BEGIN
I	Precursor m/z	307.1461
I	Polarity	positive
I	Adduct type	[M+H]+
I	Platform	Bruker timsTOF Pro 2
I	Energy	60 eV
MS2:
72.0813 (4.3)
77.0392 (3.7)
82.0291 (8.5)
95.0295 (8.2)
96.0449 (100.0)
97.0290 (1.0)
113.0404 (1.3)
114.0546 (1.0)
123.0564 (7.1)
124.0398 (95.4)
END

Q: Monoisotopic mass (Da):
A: 306.1380
Q: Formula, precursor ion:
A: C16H20FN2O3+
Q: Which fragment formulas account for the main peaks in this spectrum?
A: 124.0398 C6H6NO2+; 96.0449 C5H6NO+; 82.0291 C4H4NO+
Q: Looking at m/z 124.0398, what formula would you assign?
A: C6H6NO2+
Q: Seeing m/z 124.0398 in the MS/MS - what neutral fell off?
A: C10H14FNO
Q: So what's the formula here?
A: C16H19FN2O3
Q: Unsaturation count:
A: 8
Q: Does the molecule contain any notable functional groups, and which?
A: amide, benzene ring, aryl fluoride
Q: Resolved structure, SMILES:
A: CCC(CNC(=O)Cc1cc(C)on1)Oc1cccc(F)c1
Q: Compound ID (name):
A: N-[2-(3-fluorophenoxy)butyl]-2-(5-methyl-1,2-oxazol-3-yl)acetamide
